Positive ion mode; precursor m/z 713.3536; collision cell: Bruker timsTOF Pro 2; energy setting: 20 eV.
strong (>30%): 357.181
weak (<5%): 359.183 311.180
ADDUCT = [2M+H]+
FORMULA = C20H24N2O4
FRAGMENTS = 357.181 C20H25N2O4+
